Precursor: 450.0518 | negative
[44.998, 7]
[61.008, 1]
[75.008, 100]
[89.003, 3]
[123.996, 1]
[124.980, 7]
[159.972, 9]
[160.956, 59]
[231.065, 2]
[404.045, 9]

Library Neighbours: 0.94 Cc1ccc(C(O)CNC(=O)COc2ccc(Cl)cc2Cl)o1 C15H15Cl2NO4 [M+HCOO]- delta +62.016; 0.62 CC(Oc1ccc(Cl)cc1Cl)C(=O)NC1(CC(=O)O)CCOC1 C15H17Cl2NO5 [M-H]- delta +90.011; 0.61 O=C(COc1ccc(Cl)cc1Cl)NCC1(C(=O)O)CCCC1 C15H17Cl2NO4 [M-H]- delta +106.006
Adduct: [M+HCOO]-
Formula: C20H17Cl2NO4
Rdbe: 12
Groups: amide; alcohol; benzene ring; furan; aryl chloride
Smiles: O=C(COc1ccc(Cl)cc1Cl)NCC(O)c1ccc(-c2ccco2)cc1
Instrument: Orbitrap ID-X, MSn scans merged into one pseudo-MS2
Collision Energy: merged NCE 15/20/40/60
